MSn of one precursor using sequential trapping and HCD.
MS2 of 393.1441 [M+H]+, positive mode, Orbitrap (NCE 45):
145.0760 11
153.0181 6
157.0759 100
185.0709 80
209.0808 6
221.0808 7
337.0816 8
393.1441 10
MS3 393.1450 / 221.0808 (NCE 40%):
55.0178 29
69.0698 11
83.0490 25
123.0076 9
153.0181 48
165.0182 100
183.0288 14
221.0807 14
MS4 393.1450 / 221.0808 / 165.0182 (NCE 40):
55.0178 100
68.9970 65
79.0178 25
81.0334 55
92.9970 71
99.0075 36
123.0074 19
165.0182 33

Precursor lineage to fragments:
C22H21N2O5+, minus C10H8N2O gives C12H13O4+, minus C4H8 gives C8H5O4+
{"formula": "C22H20N2O5", "smiles": "CC1(C)CC(=O)c2c(O)cc(OCC(=O)Nc3cccc4ncccc34)cc2O1"}
